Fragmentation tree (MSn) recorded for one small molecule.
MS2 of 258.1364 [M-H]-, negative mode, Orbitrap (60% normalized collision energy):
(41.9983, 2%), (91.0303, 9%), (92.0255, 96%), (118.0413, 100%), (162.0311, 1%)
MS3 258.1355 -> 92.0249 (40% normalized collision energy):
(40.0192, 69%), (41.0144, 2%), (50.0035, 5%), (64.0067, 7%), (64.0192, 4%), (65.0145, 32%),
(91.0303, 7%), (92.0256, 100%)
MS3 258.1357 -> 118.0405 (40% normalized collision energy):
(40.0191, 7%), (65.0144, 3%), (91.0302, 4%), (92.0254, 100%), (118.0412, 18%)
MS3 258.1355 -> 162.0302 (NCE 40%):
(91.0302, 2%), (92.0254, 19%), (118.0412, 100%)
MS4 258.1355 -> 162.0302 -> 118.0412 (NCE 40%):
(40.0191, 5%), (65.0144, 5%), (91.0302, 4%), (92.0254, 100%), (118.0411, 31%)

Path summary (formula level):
C13H16N5O- -(C7H12N2O)-> C6H4N3-
Formula: C13H17N5O
Smiles: CC1NCCCC1NC(=O)c1cnc2nccn2c1
Name: rac-N-[(2R,3R)-2-methylpiperidin-3-yl]imidazo[1,2-a]pyrimidine-6-carboxamide
